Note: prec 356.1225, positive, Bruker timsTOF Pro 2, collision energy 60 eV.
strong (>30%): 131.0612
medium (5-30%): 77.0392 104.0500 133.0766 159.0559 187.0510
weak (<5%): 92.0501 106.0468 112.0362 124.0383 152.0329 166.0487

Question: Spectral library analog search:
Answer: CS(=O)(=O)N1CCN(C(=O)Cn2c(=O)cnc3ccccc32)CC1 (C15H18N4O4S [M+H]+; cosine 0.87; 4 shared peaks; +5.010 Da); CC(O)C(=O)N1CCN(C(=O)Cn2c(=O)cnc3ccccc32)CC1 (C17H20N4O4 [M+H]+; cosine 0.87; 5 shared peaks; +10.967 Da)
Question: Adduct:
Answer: [M+H]+
Question: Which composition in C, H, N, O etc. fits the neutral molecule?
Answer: C16H16F3N3O3
Question: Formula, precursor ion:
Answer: C16H17F3N3O3+
Question: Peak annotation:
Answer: 133.0766 C8H9N2+; 106.0468 C4H6F2N+
Question: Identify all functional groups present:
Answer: amide, benzene ring, morpholine, trifluoromethyl
Question: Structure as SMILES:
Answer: c1cccc2ncc(=O)n(CC(=O)N3CCOC(C)C3C(F)(F)F)c12
